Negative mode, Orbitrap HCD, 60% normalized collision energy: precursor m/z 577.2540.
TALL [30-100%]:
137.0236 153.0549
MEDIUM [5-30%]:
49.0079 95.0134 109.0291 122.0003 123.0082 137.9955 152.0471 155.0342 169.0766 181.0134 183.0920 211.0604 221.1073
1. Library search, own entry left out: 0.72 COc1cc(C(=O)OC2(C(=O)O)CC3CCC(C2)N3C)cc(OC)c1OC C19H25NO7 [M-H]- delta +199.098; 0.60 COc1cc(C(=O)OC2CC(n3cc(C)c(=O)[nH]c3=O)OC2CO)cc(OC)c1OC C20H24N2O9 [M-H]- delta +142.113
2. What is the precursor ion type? [M-H]-
3. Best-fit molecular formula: C32H38N2O8
4. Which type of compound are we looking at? Yohimbine alkaloids
5. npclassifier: Alkaloids > Tryptophan alkaloids
6. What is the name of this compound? Deserpidine
7. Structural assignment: COC(=O)C1C2CC3c4[nH]c5ccccc5c4CCN3CC2CC(OC(=O)c2cc(OC)c(OC)c(OC)c2)C1OC
